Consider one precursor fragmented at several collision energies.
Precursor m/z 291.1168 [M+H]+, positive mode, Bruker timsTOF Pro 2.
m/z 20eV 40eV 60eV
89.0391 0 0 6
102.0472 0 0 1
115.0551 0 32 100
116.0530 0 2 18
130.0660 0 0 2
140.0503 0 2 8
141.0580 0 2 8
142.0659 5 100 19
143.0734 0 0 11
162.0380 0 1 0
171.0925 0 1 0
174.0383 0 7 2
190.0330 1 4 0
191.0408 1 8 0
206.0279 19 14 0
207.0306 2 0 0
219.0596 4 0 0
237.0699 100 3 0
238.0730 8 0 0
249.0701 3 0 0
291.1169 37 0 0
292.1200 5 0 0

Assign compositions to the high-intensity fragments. 237.0699 C11H13N2O2S+, 206.0279 C10H8NO2S+, 143.0734 C10H9N+, 142.0659 C10H8N+
What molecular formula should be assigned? C15H18N2O2S
What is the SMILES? Cc1cnc2c(S(=O)(=O)N(C)CC3CC3)cccc2c1
